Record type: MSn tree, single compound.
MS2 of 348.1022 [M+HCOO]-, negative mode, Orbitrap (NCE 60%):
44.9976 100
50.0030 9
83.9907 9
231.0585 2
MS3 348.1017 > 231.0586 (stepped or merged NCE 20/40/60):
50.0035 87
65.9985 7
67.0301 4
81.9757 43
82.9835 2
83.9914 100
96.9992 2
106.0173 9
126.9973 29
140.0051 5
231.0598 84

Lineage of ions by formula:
C16H18N3O4S- -(C4H7NO3)-> C12H11N2OS-
formula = C15H17N3O2S
name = N2-ETHYL-N4-(2-PHENYLETHYL)-1,3-THIAZOLE-2,4-DICARBOXAMIDE
smiles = C(C)NC(=O)c1nc(C(=O)NCCc2ccccc2)cs1
